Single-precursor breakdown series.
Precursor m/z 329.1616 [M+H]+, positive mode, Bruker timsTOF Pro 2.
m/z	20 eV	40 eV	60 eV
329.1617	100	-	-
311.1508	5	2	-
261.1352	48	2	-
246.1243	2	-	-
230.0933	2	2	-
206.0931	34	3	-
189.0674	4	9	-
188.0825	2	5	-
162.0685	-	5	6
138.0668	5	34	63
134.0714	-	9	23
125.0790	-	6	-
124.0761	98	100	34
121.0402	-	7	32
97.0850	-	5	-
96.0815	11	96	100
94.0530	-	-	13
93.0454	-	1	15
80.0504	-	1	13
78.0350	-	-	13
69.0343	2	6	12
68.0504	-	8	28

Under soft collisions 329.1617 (C17H21N4O3+) leads; under hard collisions 96.0815 (C6H10N+) leads.
FRAGMENTS	261.1352 C13H17N4O2+; 206.0931 C10H12N3O2+; 138.0668 C6H8N3O+; 134.0714 C7H8N3+; 124.0761 C7H10NO+; 121.0402 C6H5N2O+; 96.0815 C6H10N+; 94.0530 C5H6N2+
FORMULA	C17H20N4O3
SMILES	O=C(NC1CC(=O)N(C2CC2)C1)c1ccnc(NC(=O)C2CC2)c1
